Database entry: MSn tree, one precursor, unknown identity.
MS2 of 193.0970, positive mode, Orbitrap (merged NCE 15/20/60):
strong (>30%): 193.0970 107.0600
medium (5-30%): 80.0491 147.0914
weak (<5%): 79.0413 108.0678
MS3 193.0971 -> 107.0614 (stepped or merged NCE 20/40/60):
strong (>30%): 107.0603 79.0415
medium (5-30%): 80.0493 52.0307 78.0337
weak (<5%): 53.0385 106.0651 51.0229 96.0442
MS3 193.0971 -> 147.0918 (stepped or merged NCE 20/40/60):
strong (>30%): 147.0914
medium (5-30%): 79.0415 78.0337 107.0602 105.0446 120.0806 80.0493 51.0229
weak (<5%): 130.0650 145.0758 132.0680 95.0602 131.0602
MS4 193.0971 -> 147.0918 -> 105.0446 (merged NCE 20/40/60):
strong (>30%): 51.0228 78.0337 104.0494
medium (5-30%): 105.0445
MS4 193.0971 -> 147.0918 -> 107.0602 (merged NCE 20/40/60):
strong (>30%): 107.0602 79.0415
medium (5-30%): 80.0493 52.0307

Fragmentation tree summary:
C10H13N2O2+ -(C4H6O2)-> C6H7N2+
C10H13N2O2+ -(CH2O2)-> C9H11N2+ -(C3H6)-> C6H5N2+
C10H13N2O2+ -(CH2O2)-> C9H11N2+ -(C3H4)-> C6H7N2+
Adduct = [M+H]+
Formula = C10H12N2O2
Smiles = C(=O)(O)C1CCN(c2ccncc2)C1
